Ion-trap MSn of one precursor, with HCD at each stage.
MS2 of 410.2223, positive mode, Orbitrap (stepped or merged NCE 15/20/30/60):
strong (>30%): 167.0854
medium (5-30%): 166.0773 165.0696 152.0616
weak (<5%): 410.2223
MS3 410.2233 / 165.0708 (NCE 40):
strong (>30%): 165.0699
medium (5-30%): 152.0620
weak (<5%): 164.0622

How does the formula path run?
C27H28N3O+, minus C14H19N3O gives C13H9+
- So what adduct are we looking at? [M+H]+
- Elemental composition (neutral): C27H27N3O
- Structural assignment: O=C(Cc1c[nH]c2ccccc12)N1CCN(C(c2ccccc2)c2ccccc2)CC1
